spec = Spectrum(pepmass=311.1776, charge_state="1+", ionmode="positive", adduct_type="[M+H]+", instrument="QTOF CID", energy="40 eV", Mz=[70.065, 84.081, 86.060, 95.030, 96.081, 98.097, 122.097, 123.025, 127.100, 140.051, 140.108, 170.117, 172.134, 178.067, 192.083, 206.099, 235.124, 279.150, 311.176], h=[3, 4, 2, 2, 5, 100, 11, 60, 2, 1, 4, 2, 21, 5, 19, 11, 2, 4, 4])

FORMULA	C16H23FN2O3
SMILES	COCC(O)CN1CCC(NC(=O)c2ccccc2F)CC1
